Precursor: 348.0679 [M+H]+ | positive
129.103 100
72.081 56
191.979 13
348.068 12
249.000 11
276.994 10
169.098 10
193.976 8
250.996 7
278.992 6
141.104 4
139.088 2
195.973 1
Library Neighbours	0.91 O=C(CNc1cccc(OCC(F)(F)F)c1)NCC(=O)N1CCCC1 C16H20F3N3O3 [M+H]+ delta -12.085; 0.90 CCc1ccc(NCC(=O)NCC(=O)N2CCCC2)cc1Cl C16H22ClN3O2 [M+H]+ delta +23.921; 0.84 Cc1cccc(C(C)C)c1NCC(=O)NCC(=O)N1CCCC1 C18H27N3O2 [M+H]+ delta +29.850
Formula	C14H16Cl2FN3O2
Precursor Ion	C14H17Cl2FN3O2+
Smiles	O=C(CNc1c(F)cc(Cl)cc1Cl)NCC(=O)N1CCCC1
Instrument	Bruker timsTOF Pro 2
Collision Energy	20 eV
Ccs	180.0
